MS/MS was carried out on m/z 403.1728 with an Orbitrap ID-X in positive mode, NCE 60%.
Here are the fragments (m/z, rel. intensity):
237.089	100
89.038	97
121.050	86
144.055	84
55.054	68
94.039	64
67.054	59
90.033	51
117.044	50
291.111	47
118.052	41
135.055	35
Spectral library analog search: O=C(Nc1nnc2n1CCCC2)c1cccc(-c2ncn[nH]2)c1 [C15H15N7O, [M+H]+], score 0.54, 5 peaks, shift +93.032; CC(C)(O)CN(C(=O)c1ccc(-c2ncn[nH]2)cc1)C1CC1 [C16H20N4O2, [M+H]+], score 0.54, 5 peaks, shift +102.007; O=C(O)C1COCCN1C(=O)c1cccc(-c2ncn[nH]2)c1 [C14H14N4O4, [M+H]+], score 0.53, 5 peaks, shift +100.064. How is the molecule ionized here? [M+H]+. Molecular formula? C19H18N10O. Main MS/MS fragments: 94.039 C4H4N3+; 67.054 C5H7+; 55.054 C4H7+. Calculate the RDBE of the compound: 16. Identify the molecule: GCN2-IN-1. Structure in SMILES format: c1nn(C2CCOCC2)cc1Nc1ncc2nnn(-c3ccc4cn[nH]c4c3)c2n1.
